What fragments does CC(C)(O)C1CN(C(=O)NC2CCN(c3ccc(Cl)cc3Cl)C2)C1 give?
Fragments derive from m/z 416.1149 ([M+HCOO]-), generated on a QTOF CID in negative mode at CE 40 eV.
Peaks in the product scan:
98.060 39
114.091 100
185.988 6
187.016 31
313.066 34
370.100 24
370.112 42
CCS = 198.1
